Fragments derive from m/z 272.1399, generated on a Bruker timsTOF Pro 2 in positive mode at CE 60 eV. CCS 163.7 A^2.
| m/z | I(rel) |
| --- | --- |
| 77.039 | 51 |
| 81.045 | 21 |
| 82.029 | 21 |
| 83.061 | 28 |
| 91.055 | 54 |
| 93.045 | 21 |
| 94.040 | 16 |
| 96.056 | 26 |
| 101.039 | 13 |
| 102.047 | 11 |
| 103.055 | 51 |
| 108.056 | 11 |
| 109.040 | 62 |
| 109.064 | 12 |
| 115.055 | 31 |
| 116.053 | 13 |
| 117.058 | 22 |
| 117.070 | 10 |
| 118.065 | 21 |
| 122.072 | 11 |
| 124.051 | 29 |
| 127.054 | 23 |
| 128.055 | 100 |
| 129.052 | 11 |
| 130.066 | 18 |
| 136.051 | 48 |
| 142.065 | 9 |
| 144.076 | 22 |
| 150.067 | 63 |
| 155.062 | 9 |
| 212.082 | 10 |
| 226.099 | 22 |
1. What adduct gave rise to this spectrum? [M+H]+
2. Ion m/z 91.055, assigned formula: C7H7+
3. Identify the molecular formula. C15H17N3O2
4. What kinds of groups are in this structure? methoxy; aniline nitrogen; benzene ring; morpholine; pyrimidine
5. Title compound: 4-(4-methoxypyrimidin-2-yl)-2-phenylmorpholine
6. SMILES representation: COc1ccnc(N2CCOC(c3ccccc3)C2)n1
